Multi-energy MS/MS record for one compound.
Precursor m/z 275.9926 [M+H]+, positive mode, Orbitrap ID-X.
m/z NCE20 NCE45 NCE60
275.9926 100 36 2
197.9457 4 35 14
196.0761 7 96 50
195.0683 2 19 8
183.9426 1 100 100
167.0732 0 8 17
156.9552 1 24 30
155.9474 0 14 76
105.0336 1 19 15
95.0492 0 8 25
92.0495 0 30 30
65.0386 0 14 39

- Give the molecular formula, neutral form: C13H9NOSe
- Molecule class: Benzene and substituted derivatives
- Identified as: ebselen
- Tentative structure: O=c1c2ccccc2[se]n1-c1ccccc1
